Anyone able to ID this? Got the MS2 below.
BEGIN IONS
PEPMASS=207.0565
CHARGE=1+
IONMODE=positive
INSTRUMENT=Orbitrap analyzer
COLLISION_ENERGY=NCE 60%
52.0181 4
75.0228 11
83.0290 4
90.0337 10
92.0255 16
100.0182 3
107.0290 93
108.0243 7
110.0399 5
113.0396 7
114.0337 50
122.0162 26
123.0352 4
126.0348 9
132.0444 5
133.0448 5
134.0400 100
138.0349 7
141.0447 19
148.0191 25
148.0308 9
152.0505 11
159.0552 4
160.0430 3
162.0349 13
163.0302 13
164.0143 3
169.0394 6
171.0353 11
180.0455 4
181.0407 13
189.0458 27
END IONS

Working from [M+H]+: M = 207.0565 - 1.0073 = 206.0492 Da.
For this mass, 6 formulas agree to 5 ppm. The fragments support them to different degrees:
C10H7FN2O2 +0.3 ppm, 95%
C11H11O2P -2.1 ppm, 7%
C12H11ClO -3.0 ppm, 5%
C5H8ClFN6 +4.5 ppm, 21%
Anyone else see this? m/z 107.0290 fits C7H4F+ from C10H7FN2O2 but nothing from C5H8ClFN6.
Selected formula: C10H7FN2O2 (error +0.3 ppm, RDBE 8).
Given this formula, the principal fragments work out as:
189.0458 C10H6FN2O+, loss of water (H2O)
141.0447 C9H5N2+, loss of CH3FO2
122.0162 C7H3FO+, loss of C3H5N2O
107.0290 C7H4F+, loss of C3H4N2O2
92.0255 C6H4O+, loss of C4H4FN2O
Annotation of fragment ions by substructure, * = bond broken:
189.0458 *C(=O)c1c(F)cccc1-n1cccn1
141.0447 *c1cccc(-n2cccn2)c1*
122.0162 *C(=O)c1c(*)cccc1F
The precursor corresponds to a C10H7FN2O2 species with structure O=C(O)c1c(F)cccc1-n1cccn1.
